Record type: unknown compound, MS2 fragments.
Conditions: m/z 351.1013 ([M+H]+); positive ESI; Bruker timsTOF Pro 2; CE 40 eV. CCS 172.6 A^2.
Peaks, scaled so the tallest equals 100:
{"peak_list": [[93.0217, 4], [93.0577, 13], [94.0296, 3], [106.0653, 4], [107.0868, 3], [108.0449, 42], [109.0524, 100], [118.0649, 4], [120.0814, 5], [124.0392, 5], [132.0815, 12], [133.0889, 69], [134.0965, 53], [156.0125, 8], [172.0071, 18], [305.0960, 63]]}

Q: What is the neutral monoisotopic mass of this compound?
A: 350.0936
Q: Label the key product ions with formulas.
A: 305.0960 C15H17N2O3S+, 133.0889 C9H11N+, 109.0524 C6H7NO+
Q: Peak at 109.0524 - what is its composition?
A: C6H7NO+
Q: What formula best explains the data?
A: C16H18N2O5S
Q: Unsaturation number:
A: 9
Q: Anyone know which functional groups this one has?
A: carboxylic acid, methoxy, aniline nitrogen, sulfonamide, benzene ring, pyridine
Q: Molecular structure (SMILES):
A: O=S(=O)(Nc1ccc(C(C)(C)C(=O)O)cc1)c1ccc(OC)nc1
